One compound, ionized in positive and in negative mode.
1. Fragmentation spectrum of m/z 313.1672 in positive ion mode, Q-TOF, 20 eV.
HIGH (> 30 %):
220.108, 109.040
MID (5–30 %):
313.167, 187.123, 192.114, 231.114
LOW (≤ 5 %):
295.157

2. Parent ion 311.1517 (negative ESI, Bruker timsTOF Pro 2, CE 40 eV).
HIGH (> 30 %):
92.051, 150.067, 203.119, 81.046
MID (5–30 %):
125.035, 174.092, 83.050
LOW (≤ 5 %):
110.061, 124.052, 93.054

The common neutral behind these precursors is 312.1599 from 313.1672 as [M+H]+; 312.1590 from 311.1517 as [M-H]-.
- Formula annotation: C17H20N4O2
- Which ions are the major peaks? from the [M-H]- precursor, 203.119 C12H15N2O-; 174.092 C11H12NO-; 150.067 C7H8N3O-; 92.051 C6H6N-; 81.046 C4H5N2-
- Which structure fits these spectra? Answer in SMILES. Cn1cc(C(=O)N2CCCC(C(=O)Nc3ccccc3)C2)cn1
